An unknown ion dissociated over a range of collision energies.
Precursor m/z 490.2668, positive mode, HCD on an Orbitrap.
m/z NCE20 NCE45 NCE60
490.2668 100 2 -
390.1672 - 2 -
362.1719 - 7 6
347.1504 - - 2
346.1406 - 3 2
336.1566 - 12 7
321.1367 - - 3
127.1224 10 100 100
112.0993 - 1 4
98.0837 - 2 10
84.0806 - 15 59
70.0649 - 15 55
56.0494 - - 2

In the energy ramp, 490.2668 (C25H32N9O2+) starts as the base peak and 127.1224 (C7H15N2+) ends as it.
So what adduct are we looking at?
[M+H]+
Neutral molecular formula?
C25H31N9O2
Please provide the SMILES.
COc1nn(C)cc1Nc1nccc(-c2c[nH]c3c(NC(=O)C(C)N4CCN(C)CC4)cccc23)n1
Title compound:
golidocitinib
